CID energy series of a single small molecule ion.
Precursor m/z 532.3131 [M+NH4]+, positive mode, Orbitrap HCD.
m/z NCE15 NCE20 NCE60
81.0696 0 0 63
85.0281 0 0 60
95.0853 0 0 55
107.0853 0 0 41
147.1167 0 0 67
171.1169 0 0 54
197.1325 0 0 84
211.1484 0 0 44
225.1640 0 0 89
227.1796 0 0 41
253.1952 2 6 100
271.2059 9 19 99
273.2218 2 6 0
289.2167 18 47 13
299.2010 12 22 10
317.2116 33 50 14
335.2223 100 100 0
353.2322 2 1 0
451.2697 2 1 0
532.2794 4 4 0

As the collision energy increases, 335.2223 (C20H31O4+) gives way to 253.1952 (C19H25+) as the dominant ion.
- Formula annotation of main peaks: 335.2223 C20H31O4+; 317.2116 C20H29O3+; 299.2010 C20H27O2+; 289.2167 C19H29O2+; 271.2059 C19H27O+; 253.1952 C19H25+; 227.1796 C17H23+; 225.1640 C17H21+
- Which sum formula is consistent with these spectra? C26H42O10
- Identify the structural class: Lipids and lipid-like molecules > Fatty Acyls > Fatty acyl glycosides
- Any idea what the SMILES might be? CC1(CCOC2OC(CO)C(O)C(O)C2O)CCC23OC2(C1)C(O)CC1C(C)(C(=O)O)CCCC13C
